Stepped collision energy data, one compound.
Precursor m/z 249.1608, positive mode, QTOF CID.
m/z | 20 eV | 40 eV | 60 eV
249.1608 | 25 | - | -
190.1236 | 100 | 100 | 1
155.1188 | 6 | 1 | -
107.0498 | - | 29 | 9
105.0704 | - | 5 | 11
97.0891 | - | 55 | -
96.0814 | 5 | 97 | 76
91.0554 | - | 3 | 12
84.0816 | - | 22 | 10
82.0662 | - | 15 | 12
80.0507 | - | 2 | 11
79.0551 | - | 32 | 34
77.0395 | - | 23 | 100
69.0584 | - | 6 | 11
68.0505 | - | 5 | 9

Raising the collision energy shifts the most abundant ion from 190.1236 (C12H16NO+) to 77.0395 (C6H5+).
- How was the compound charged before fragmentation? [M+H]+
- Fragment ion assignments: 190.1236 C12H16NO+; 107.0498 C7H7O+; 105.0704 C8H9+; 97.0891 C6H11N+; 96.0814 C6H10N+; 91.0554 C7H7+; 84.0816 C5H10N+; 82.0662 C5H8N+
- Elemental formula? C14H20N2O2
- SMILES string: CNC(=O)CN1CCCC1COc1ccccc1
